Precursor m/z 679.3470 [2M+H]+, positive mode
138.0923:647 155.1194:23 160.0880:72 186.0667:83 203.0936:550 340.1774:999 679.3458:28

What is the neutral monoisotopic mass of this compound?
339.1695
Write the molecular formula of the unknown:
C18H21N5O2
Assigned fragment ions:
340.1774 C18H22N5O2+, 203.0936 C10H11N4O+, 186.0667 C10H8N3O+, 160.0880 C9H10N3+, 138.0923 C8H12NO+
Rings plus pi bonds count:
11
Q: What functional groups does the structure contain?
lactam; urea; benzene ring; pyrazole
Putative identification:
rac-1-[(3aR,7aS)-2-oxo-octahydro-1H-indol-3a-yl]-3-(1-phenyl-1H-pyrazol-4-yl)urea
Deduced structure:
c1c(NC(=O)NC23CCCCC2NC(=O)C3)cnn1-c1ccccc1
Instrument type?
Bruker timsTOF Pro 2
CE:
stepped 20/40/60 eV
Collision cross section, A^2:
256.9
